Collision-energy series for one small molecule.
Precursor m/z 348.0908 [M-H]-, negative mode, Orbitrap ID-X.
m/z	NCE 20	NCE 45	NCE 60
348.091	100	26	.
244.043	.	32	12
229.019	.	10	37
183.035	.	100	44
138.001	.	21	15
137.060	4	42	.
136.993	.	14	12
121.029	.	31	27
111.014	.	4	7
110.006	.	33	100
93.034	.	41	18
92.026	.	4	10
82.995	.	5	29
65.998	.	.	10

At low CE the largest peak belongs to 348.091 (C17H18NO5S-); by high CE, 110.006 (C5H4NS-) is largest.
Main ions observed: 244.043 C13H10NO2S-; 138.001 C6H4NOS-; 137.060 C8H9O2-; 136.993 C6H3NOS-; 121.029 C7H5O2-; 110.006 C5H4NS-; 93.034 C6H5O-; 92.026 C6H4O-. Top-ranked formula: C17H19NO5S. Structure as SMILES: N(C(=O)c1c(OC)cccc1OC)c1cc(C)c(C(=O)OCC)s1.
